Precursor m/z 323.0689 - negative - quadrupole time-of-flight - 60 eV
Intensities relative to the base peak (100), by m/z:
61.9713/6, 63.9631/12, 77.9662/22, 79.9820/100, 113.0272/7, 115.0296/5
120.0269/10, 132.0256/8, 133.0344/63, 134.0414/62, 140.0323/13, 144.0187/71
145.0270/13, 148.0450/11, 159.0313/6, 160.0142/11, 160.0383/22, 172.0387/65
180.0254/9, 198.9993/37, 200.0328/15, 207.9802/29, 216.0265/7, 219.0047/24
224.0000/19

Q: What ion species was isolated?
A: [M-H]-
Q: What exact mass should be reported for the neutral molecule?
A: 324.0755
Q: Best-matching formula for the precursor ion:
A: C12H14F3N2O3S-
Q: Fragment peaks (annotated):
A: 224.0000 C7H5F3NO2S-; 219.0047 C7H5F2N2O2S-; 200.0328 C9H5F3NO-; 172.0387 C8H5F3N-; 160.0383 C7H5F3N-; 144.0187 C7H3F3-; 79.9820 H2NO2S-; 77.9662 NO2S-
Q: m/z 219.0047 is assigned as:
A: C7H5F2N2O2S-
Q: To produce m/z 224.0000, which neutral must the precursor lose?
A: C5H9NO
Q: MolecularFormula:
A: C12H15F3N2O3S
Q: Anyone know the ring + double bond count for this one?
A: 5
Q: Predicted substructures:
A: alcohol, aniline nitrogen, sulfonamide, benzene ring, trifluoromethyl
Q: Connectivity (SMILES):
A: NS(=O)(=O)c1ccc(NCC2(O)CCC2)c(C(F)(F)F)c1
